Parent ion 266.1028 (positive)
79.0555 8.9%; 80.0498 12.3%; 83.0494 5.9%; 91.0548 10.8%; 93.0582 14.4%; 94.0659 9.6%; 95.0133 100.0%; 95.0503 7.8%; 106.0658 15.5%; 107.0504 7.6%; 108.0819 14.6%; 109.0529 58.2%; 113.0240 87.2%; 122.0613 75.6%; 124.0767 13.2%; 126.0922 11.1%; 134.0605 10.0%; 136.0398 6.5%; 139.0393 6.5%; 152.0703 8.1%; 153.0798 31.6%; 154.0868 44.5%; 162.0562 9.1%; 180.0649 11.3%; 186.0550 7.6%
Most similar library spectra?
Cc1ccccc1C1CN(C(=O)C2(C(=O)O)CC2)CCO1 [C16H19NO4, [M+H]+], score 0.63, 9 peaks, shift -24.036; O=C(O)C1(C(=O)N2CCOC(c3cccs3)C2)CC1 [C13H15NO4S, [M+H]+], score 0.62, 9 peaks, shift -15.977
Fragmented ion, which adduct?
[M+H]+
Formula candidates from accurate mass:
C14H19NS2 (-1.4 ppm), C13H15NO5 (+1.9 ppm), C8H16ClF4N3 (-5.1 ppm), C11H12FN5O2 (-7.5 ppm); 15 CHNOPSFCl formulas within 10 ppm
Anyone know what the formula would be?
C13H15NO5
What's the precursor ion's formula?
C13H16NO5+
Structural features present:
carboxylic acid; amide; morpholine; furan
Annotated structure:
O=C(O)C1(C(=O)N2CCOC(c3ccco3)C2)CC1
Name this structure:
1-[2-(furan-2-yl)morpholine-4-carbonyl]cyclopropane-1-carboxylic acid
Which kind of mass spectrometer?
Bruker timsTOF Pro 2
Energy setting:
40 eV
CCS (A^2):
155.0
